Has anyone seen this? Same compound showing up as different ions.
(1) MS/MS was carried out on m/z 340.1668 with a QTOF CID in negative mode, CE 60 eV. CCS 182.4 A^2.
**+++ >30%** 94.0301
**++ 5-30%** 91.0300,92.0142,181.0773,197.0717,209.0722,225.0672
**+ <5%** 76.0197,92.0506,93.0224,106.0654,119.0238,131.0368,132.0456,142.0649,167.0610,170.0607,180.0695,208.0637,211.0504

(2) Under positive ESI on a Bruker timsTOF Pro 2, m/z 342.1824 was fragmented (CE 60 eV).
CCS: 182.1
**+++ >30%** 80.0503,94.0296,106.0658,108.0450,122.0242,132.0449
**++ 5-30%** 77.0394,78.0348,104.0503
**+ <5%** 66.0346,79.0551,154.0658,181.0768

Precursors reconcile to 341.1741 from 340.1668 as [M-H]-; 341.1751 from 342.1824 as [M+H]+.
Identify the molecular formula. C19H23N3O3
For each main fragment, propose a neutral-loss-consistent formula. from the [M+H]+ precursor, 132.0449 C8H6NO+; 122.0242 C6H4NO2+; 108.0450 C6H6NO+; 106.0658 C7H8N+; 80.0503 C5H6N+
Structure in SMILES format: CC1CN(Cc2ccccc2NC(=O)c2cccnc2O)CC(C)O1
Q: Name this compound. N-{2-[(2,6-dimethylmorpholin-4-yl)methyl]phenyl}-2-hydroxypyridine-3-carboxamide
